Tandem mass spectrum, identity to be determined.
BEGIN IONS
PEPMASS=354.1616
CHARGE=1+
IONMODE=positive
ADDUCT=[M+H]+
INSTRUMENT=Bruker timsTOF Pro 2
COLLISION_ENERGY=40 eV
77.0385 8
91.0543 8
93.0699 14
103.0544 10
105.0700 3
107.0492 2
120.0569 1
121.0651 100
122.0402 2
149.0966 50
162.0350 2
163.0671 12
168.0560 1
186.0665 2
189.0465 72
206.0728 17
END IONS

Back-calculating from [M+H]+, 354.1616 - 1.0073 yields a neutral mass of 353.1543 Da.
Mass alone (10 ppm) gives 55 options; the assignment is C20H20FN3O2, error +1.0 ppm, RDBE 12.
Explained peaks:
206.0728 C10H9FN3O+, loss of C10H12O
189.0465 C10H6FN2O+, loss of C10H15NO
163.0671 C9H8FN2+, loss of C11H13NO2
149.0966 C10H13O+, loss of C10H8FN3O
121.0651 C8H9O+, loss of C12H12FN3O
103.0544 C8H7+, loss of C12H14FN3O2
93.0699 C7H9+, loss of C13H12FN3O2
Fragment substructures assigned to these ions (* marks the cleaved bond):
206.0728 *NC(=O)c1c[nH]nc1-c1ccccc1F
189.0465 *C(=O)c1c[nH]nc1-c1ccccc1F
163.0671 *c1c[nH]nc1-c1ccccc1F
149.0966 *C(C)c1cccc(OCC)c1
The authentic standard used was N-[1-(3-ethoxyphenyl)ethyl]-3-(2-fluorophenyl)-1H-pyrazole-4-carboxamide, C20H20FN3O2, SMILES CCOc1cccc(C(C)NC(=O)c2c[nH]nc2-c2ccccc2F)c1.
